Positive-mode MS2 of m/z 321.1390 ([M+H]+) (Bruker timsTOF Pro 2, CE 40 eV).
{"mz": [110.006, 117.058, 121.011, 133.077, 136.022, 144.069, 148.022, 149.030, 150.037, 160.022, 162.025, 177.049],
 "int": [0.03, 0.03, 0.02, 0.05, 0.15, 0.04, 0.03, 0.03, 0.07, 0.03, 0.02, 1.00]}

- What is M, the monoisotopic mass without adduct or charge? 320.1307
- Proposed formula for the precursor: C15H21N4O2S+
- For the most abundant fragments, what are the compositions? 177.049 C9H9N2S+, 133.077 C8H9N2+
- Assignment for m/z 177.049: C9H9N2S+
- The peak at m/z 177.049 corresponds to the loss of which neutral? C6H12N2O2
- MolecularFormula: C15H20N4O2S
- Unsaturation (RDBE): 8
- Present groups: tertiary amine; carbamate; thiophene; pyrazole
- Any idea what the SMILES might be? CN(CCN1CCOC1=O)Cc1cn(C)nc1-c1cccs1
